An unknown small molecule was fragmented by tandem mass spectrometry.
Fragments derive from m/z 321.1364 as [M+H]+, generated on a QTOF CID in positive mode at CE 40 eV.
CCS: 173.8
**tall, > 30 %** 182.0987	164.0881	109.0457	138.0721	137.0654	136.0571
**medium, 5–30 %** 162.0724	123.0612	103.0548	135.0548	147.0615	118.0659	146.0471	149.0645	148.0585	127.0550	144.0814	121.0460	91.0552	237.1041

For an [M+H]+ ion, the uncharged species has mass 321.1364 - 1.0073 = 320.1291 Da.
There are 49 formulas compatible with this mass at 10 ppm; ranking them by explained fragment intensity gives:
C15H17FN4O3 +2.0 ppm, 100%
C9H18FN8O2P +5.3 ppm, 100%
C12H18F2N4O4 -1.5 ppm, 97%
C11H21F4N2O2P +4.5 ppm, 91%
C10H17F5N4O2 +6.1 ppm, 91%
Result: C15H17FN4O3 (+2.0 ppm, RDBE 9). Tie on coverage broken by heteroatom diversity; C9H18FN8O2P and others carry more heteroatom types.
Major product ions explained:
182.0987 C10H13FNO+, loss of C5H5N3O2
164.0881 C10H11FN+, loss of C5H7N3O3
162.0724 C10H9FN+, loss of C5H9N3O3
147.0615 C10H8F+, loss of C5H10N4O3
138.0721 C8H9FN+, loss of C7H9N3O3
136.0571 C8H7FN+, loss of C7H11N3O3
127.0550 C7H8FO+, loss of C8H10N4O2
123.0612 C8H8F+, loss of C7H10N4O3
109.0457 C7H6F+, loss of C8H12N4O3; fluorobenzyl
Fragment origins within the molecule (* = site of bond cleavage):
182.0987 *N1CCOC(c2ccccc2F)C1
127.0550 *OC(*)c1ccccc1F
123.0612 *CC(*)c1ccccc1F
109.0457 *C(*)c1ccccc1F
Confirmed: C1CN(C(=O)NCc2nonc2C)CC(c2ccccc2F)O1 (C15H17FN4O3).
